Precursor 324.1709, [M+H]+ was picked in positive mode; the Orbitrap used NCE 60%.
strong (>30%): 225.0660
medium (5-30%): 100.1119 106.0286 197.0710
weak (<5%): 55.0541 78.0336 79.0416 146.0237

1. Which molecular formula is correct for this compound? C19H21N3O2
2. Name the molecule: N-[2-(1-azepanylcarbonyl)phenyl]isonicotinamide
3. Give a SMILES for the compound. O=C(Nc1ccccc1C(=O)N1CCCCCC1)c1ccncc1
